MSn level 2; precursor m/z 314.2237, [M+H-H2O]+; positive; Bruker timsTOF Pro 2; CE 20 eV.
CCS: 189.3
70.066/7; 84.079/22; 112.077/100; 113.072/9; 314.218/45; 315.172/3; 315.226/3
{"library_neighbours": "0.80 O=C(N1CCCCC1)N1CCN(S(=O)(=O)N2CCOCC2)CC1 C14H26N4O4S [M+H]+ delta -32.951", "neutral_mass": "331.2260", "formula": "C19H29N3O2", "fragments": "113.072 C5H9N2O+, 112.077 C6H10NO+, 70.066 C4H8N+", "smiles": "Cc1c(NC(C)C(C)C)cccc1C(=O)NCC(=O)N1CCCC1"}
